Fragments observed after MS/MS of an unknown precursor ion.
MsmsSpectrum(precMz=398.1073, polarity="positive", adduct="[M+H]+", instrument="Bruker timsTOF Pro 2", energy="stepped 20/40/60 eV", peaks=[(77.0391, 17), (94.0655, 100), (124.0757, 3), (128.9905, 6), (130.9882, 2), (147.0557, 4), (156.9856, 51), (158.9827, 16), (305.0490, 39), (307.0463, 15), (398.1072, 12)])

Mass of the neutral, [M+H]+ basis: 398.1073 - 1.0073 = 397.1000 Da
Taking C21H17ClFN3O2 from the 167 candidates at 10 ppm (+1.7 ppm error, RDBE 14).
Formulas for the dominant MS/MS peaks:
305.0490 C15H11ClFN2O2+, loss of C6H7N
156.9856 C7H3ClFO+, loss of C14H15N3O
128.9905 C6H3ClF+, loss of C15H15N3O2
94.0655 C6H8N+, loss of C15H10ClFN2O2
77.0391 C6H5+, loss of C15H13ClFN3O2; phenyl
Substructures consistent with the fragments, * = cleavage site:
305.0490 *C(=O)Nc1ccc(C)c(NC(=O)c2ccc(F)cc2Cl)c1
156.9856 *C(=O)c1ccc(F)cc1Cl
128.9905 *c1ccc(F)cc1Cl
94.0655 *Nc1ccccc1
Assigned: 2-chloro-4-fluoro-N-{2-methyl-5-[(phenylcarbamoyl)amino]phenyl}benzamide / C21H17ClFN3O2 / Cc1ccc(NC(=O)Nc2ccccc2)cc1NC(=O)c1ccc(F)cc1Cl
